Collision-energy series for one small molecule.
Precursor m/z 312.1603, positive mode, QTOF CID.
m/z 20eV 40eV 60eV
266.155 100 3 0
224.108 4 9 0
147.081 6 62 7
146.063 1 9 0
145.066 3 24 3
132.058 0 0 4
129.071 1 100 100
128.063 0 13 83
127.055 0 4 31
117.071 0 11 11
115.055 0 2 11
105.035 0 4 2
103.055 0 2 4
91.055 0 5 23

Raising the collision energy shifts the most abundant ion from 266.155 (C18H20NO+) to 129.071 (C10H9+).
Adduct: [M+H]+
Fragments: 266.155 C18H20NO+; 147.081 C10H11O+; 145.066 C10H9O+; 129.071 C10H9+; 128.063 C10H8+; 127.055 C10H7+; 117.071 C9H9+; 115.055 C9H7+
Formula: C19H21NO3
Smiles: CC(C)c1ccccc1C(=O)Nc1cccc(C(C)C(=O)O)c1
